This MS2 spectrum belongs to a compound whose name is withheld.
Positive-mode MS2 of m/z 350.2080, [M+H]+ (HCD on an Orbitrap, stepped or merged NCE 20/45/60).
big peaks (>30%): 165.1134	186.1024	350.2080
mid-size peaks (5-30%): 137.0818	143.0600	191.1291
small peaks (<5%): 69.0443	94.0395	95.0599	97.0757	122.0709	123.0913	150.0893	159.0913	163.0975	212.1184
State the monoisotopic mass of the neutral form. 349.2015. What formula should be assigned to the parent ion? C19H24N7+. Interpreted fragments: 191.1291 C10H15N4+, 186.1024 C11H12N3+, 165.1134 C8H13N4+, 143.0600 C9H7N2+, 137.0818 C6H9N4+. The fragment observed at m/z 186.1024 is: C11H12N3+. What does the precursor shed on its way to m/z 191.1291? C9H9N3. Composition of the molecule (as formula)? C19H23N7. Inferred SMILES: C1CN(c2nc3ccccc3nc2C)CCN1c1nccc(NCC)n1.
